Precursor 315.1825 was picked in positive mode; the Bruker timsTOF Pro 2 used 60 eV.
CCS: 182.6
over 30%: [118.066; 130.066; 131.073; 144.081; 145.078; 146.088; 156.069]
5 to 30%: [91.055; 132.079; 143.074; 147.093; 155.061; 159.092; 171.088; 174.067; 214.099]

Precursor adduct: [M+H]+
What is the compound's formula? C17H22N4O2
Structure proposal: Cc1ccc(-n2nc(NC(=O)N3CCOCC3C)cc2C)cc1
